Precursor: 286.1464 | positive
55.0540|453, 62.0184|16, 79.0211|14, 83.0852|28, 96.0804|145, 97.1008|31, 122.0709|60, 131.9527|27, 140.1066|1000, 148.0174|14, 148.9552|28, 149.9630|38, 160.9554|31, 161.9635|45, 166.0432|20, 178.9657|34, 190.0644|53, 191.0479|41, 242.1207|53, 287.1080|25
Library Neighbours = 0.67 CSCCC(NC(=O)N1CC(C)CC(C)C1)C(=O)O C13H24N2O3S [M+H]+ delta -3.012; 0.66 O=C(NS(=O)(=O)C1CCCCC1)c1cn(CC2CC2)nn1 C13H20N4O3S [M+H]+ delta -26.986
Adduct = [M+H-H2O]+
Formula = C14H25NO4S
Precursor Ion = C14H24NO3S+
Smiles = C1C(CCC(=O)O)CCCN1S(=O)(=O)CCC1CCC1
Instrument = Orbitrap ID-X
Collision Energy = 30% (normalized)
